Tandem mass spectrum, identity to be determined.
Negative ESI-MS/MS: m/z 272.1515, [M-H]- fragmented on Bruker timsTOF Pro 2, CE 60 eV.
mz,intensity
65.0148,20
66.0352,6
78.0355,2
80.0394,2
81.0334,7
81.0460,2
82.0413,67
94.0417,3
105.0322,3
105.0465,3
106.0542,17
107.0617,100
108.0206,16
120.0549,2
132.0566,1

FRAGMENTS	108.0206 C4H2N3O-; 107.0617 C6H7N2-; 106.0542 C6H6N2-; 94.0417 C4H4N3-; 82.0413 C3H4N3-; 66.0352 C4H4N-; 65.0148 C3HN2-
FORMULA	C14H19N5O
GROUPS	amide; pyrazole
SMILES	n1[nH]c(C2CC2)cc1C(=O)Nc1ccnn1CC(C)C
